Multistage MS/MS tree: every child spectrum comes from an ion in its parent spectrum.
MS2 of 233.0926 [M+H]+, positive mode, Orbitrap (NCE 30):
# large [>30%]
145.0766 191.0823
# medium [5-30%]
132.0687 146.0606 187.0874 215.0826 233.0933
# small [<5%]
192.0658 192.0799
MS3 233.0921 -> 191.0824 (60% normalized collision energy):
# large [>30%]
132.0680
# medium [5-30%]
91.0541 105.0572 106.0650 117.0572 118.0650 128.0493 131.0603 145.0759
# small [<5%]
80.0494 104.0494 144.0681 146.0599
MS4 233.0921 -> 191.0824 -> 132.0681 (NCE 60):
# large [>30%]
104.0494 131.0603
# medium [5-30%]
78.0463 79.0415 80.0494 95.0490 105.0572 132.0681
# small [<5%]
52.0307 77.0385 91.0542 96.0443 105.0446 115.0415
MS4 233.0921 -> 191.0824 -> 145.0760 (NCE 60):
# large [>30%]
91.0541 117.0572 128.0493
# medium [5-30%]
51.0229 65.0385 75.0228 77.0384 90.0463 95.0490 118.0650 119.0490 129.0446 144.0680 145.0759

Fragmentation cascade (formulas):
C12H13N2O3+ -(C2H2O)-> C10H11N2O2+ -(C2H3O2)-> C8H8N2+
C12H13N2O3+ -(C2H2O)-> C10H11N2O2+ -(CH2O2)-> C9H9N2+
{"formula": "C12H12N2O3", "smiles": "c1(NC(C)=O)cccc2c1ccn2CC(=O)O", "name": "2-(4-acetamido-1H-indol-1-yl)acetic acid"}
